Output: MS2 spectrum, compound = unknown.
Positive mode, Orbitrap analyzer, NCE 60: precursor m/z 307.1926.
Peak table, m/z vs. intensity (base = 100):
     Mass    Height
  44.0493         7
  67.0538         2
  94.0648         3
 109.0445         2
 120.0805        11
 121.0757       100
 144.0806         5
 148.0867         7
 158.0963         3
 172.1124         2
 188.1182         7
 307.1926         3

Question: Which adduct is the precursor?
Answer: [M+H]+
Question: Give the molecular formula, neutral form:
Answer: C19H22N4
Question: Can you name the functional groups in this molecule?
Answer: aniline nitrogen; benzene ring; pyrrolidine; pyrimidine
Question: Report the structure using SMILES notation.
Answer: c1ccc(N2CC3CN(c4cc(C5CC5)ncn4)CC3C2)cc1
